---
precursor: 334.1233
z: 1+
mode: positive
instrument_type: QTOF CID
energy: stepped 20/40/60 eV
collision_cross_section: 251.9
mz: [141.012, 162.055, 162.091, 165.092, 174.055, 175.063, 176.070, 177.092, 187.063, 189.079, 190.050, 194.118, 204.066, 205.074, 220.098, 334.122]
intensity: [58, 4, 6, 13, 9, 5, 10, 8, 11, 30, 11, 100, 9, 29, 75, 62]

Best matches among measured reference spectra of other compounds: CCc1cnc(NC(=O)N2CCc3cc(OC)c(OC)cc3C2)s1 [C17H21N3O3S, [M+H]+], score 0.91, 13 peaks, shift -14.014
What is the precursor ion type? [M+H]+
Give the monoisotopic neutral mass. 333.1147
Which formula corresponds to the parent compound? C16H19N3O3S
Which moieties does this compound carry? methoxy, urea, benzene ring, thiazole
Assigned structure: COc1cc2c(cc1OC)CN(C(=O)Nc1nc(C)cs1)CC2
